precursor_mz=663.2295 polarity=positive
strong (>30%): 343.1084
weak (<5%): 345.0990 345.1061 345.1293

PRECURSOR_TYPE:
[2M+Na]+
Formula:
C16H20N2O3S
Instrument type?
Bruker timsTOF Pro 2
Energy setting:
40 eV
CCS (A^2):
247.7
